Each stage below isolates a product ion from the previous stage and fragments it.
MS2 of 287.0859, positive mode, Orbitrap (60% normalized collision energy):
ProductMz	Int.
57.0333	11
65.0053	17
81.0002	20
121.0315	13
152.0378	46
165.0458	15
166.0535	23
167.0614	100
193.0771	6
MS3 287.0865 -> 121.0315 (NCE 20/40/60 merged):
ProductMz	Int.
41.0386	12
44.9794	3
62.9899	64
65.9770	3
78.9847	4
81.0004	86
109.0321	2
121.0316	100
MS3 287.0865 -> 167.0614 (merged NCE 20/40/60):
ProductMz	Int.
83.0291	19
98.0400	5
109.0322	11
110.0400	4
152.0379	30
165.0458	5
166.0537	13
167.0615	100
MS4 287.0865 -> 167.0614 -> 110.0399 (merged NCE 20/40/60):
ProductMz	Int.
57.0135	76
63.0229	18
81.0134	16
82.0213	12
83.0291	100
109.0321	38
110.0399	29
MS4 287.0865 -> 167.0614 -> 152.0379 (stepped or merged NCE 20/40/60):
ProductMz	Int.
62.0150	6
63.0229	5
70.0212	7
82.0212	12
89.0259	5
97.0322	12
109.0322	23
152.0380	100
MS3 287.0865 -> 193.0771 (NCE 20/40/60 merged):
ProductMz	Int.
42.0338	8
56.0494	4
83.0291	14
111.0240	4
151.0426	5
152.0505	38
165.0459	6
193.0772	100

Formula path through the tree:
C12H16FN2O3S+ -(C8H7FN2O)-> C4H9O2S+
C12H16FN2O3S+ -(C4H8O2S)-> C8H8FN2O+ -(C2H3NO)-> C6H5FN+
C12H16FN2O3S+ -(C4H8O2S)-> C8H8FN2O+ -(CH3)-> C7H5FN2O+
C12H16FN2O3S+ -(C2H6O2S)-> C10H10FN2O+
adduct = [M+H]+
formula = C12H15FN2O3S
smiles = CC(CS(C)(=O)=O)N(C)c1nc2c(F)cccc2o1
name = 4-fluoro-N-(1-methanesulfonylpropan-2-yl)-N-methyl-1,3-benzoxazol-2-amine
